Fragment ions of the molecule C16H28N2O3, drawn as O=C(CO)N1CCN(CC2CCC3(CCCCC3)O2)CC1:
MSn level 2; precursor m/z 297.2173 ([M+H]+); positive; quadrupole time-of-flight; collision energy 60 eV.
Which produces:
67.0547 (788)(C5H7+)  70.0655 (635)(C4H8N+)  82.0657 (700)(C5H8N+)  99.0922 (627)(C5H11N2+)  123.0930 (857)(C7H11N2+)  124.1000 (619)(C7H12N2+)  125.1080 (1000)(C7H13N2+)  128.0714 (843)(C6H10NO2+)
CCS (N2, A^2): 174.6
